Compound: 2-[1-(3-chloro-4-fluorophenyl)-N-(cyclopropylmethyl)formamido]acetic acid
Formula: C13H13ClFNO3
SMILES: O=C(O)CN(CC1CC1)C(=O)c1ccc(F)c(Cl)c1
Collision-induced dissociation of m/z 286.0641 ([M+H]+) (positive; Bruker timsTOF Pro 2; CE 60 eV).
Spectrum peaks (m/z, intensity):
- S (>30%): 108.985 128.991 [C6H3ClF+] 156.993
- M (5-30%): 74.016
- W (<5%): 93.014 [C6H2F+] 94.022 [C6H3F+]
Ion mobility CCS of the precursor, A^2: 161.2
